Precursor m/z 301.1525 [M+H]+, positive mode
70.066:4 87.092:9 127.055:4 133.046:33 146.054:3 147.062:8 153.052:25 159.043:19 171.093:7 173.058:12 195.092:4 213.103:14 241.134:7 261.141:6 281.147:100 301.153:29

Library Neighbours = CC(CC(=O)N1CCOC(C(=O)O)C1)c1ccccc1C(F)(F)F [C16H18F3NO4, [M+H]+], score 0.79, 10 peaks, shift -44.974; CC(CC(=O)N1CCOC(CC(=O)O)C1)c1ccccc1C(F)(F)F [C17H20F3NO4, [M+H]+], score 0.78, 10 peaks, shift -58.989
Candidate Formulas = C15H19F3N2O (+0.9 ppm), C11H21N6O2P (-3.8 ppm), C12H20N4O5 (+6.2 ppm), C9H22ClFN6O2 (-8.2 ppm), C15H25ClN2S (+8.4 ppm); 29 CHNOPSFCl formulas within 10 ppm
Formula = C15H19F3N2O
Diagnostic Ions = 70.066 = pyrrolinium (proline/pyrrolidine immonium)
Smiles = CC(CC(=O)N1CCC(N)C1)c1ccccc1C(F)(F)F
Instrument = Bruker timsTOF Pro 2
Collision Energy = 20/40/60 eV combined
Ccs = 161.3
